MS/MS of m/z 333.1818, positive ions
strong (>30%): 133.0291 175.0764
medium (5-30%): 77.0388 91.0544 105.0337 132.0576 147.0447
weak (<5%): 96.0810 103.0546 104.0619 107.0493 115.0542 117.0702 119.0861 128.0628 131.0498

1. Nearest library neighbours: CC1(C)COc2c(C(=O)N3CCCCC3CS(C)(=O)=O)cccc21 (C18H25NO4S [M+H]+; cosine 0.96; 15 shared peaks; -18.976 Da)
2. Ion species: [M+H]+
3. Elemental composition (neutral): C18H24N2O4
4. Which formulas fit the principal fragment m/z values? 175.0764 C11H11O2+, 133.0291 C8H5O2+, 105.0337 C7H5O+
5. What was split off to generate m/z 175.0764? C7H14N2O2
6. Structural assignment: CC1(C)COc2c(C(=O)N3CCCC(O)(CC(N)=O)C3)cccc21
7. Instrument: Bruker timsTOF Pro 2
8. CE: 60 eV
9. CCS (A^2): 178.9
